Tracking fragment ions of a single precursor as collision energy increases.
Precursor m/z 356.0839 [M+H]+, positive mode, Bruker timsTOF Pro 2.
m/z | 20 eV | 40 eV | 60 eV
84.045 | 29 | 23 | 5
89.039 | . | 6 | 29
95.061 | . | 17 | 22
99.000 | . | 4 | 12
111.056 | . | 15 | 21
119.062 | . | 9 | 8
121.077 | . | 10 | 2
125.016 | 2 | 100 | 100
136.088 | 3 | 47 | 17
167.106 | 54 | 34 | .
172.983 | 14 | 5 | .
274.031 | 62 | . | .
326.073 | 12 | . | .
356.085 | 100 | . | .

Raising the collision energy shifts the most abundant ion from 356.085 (C15H19ClN3O3S+) to 125.016 (C7H6Cl+).
1. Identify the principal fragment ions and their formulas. 326.073 C14H17ClN3O2S+; 274.031 C11H13ClNO3S+; 172.983 C7H6ClOS+; 136.088 C7H10N3+; 125.016 C7H6Cl+; 111.056 C5H7N2O+; 95.061 C5H7N2+; 89.039 C7H5+
2. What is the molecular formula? C15H18ClN3O3S
3. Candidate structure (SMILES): Cc1ccc(Cl)cc1S(=O)(=O)NC1CCOC1c1cnn(C)c1
